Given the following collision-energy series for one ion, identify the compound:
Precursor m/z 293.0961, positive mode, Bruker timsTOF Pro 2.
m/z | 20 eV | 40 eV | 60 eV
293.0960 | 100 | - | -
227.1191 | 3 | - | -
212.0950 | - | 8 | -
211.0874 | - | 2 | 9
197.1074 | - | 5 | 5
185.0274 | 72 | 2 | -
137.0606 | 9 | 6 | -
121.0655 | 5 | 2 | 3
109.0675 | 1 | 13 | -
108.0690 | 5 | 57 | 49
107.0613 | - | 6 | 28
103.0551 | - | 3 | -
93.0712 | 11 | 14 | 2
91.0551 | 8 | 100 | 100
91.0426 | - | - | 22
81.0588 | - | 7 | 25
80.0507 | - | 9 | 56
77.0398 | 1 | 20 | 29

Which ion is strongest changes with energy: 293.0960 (C14H17N2O3S+) at the low end, 91.0551 (C7H7+) at the high end.
Adduct	[M+H]+
Formula	C14H16N2O3S
Smiles	COc1ccc(C)cc1S(=O)(=O)Nc1ncccc1C
